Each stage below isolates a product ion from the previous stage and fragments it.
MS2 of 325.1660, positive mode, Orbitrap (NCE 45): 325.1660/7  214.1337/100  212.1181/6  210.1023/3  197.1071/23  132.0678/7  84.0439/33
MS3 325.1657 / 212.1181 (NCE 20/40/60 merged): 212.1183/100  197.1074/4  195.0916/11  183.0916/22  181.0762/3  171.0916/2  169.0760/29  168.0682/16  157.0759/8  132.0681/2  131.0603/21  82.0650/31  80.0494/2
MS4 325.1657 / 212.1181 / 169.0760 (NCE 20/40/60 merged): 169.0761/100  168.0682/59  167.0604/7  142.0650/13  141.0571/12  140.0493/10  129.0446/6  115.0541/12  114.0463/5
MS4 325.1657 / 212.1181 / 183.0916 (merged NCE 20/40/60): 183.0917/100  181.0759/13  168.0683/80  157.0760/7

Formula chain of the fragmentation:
C18H21N4O2+, minus C5H7NO2 gives C13H14N3+, minus C2H5N gives C11H9N2+
C18H21N4O2+, minus C5H7NO2 gives C13H14N3+, minus CH3N gives C12H11N2+
Adduct:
[M+H]+
Determine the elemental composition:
C18H20N4O2
Predicted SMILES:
c12ncccc1ccc(C1CCN(C(=O)C3CCC(=O)N3)CC1)n2
